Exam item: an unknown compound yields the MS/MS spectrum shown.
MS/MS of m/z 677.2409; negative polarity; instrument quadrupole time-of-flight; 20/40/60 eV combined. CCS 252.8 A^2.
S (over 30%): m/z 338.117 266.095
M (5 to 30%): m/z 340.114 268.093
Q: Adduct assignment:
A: [2M-H]-
Q: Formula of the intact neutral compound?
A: C17H22ClNO4
Q: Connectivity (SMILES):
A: Cc1cc(Cl)c(C(=O)N(CCC(=O)O)C2CCOCC2)cc1C
